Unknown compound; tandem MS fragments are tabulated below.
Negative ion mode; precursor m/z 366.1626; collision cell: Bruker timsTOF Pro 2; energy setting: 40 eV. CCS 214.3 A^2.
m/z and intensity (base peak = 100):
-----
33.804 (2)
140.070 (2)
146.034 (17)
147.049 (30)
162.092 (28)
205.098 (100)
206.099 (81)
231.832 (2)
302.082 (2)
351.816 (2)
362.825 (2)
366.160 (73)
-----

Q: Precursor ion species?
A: [M-H]-
Q: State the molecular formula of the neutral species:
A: C21H22FN3O2
Q: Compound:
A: N-[2-(6-fluoro-1H-indol-3-yl)ethyl]-4-(morpholin-4-yl)benzamide
Q: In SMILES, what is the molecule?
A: O=C(NCCc1c[nH]c2cc(F)ccc12)c1ccc(N2CCOCC2)cc1
